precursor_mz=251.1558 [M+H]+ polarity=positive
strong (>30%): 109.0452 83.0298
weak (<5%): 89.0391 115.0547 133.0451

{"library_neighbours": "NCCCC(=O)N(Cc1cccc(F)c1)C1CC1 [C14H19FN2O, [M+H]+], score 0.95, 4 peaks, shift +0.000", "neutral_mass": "250.1481", "formula": "C14H19FN2O", "diagnostic_ions": "109.0452 = fluorobenzyl", "groups": "urea; benzene ring; aryl fluoride", "smiles": "CNC(=O)NCC1(c2ccc(F)cc2)CCCC1", "instrument": "Bruker timsTOF Pro 2", "collision_energy": "60 eV", "ccs": "156.7"}
